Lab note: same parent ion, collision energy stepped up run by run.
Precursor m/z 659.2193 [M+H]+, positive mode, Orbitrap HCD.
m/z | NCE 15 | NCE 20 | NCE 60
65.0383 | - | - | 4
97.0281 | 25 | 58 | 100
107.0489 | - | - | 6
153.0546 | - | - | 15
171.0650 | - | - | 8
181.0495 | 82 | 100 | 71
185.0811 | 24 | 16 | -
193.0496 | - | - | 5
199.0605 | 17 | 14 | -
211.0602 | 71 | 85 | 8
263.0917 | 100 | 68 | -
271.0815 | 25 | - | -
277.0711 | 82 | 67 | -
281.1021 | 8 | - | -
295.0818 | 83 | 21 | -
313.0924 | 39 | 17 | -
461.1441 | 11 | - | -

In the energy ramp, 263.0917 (C14H15O5+) starts as the base peak and 97.0281 (C5H5O2+) ends as it.
Fragments: 313.0924 C14H17O8+; 295.0818 C14H15O7+; 277.0711 C14H13O6+; 271.0815 C12H15O7+; 263.0917 C14H15O5+; 211.0602 C10H11O5+; 199.0605 C9H11O5+; 185.0811 C9H13O4+
Formula: C29H38O17
Class: Phenylpropanoids and polyketides > Tannins > Hydrolyzable tannins
Smiles: COc1cc(C(=O)OCC2(O)COC(OCC3OC(Oc4c(OC)cc(CO)cc4OC)C(O)C(O)C3O)C2O)cc(OC)c1O
